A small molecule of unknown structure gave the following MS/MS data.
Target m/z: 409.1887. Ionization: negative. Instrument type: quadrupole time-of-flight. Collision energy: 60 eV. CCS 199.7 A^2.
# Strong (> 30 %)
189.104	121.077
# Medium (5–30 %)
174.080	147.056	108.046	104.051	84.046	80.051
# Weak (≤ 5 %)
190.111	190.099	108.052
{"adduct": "[M-H]-", "formula": "C22H26N4O4", "groups": "amide; urea; benzene ring; piperidine; furan", "smiles": "N(C(=O)NC1CCN(C(=O)c2ccoc2)CC1)c1cc(NC(=O)C2CC2)ccc1C"}
